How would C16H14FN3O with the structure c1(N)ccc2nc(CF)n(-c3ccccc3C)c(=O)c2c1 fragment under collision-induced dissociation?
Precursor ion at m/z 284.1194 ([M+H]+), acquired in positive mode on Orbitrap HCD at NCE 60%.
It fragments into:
           m/z (Th)  Relative intensity                 ion
             65.039                0.30
             91.054                0.85               C7H7+
             92.050                0.50
            110.060                0.18
            130.065                0.29
            146.060                1.00
            151.067                0.50            C8H8FN2+
            249.090                0.15          C15H11N3O+
